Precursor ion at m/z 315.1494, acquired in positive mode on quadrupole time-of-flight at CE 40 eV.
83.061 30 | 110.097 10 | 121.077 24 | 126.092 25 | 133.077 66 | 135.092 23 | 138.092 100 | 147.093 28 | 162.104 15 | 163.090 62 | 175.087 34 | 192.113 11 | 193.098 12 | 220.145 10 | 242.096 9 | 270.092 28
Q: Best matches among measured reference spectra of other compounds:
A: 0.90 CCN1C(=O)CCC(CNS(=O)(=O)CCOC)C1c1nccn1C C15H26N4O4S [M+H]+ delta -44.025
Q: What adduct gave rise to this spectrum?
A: [M+H]+
Q: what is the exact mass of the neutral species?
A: 314.1413
Q: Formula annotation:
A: C13H22N4O3S
Q: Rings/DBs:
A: 5
Q: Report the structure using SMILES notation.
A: CCN1C(=O)CCC(CNS(C)(=O)=O)C1c1nccn1C
